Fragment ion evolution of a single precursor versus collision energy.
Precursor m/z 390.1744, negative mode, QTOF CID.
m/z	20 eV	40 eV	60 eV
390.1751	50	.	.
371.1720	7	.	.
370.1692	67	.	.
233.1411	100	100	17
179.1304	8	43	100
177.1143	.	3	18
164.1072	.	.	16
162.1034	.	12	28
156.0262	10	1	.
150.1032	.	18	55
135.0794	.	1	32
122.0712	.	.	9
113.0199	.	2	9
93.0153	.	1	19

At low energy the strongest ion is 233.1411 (C12H17N4O-), but at high energy 179.1304 (C9H15N4-) outgrows it.
Adduct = [M-H]-
Fragments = 370.1692 C19H21FN5O2-, 233.1411 C12H17N4O-, 179.1304 C9H15N4-, 177.1143 C9H13N4-, 162.1034 C9H12N3-, 156.0262 C7H4F2NO-, 150.1032 C8H12N3-
Formula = C19H23F2N5O2
Smiles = CCc1nc(C2CCN(C(=O)CCNC(=O)c3ccc(F)cc3F)CC2)n[nH]1
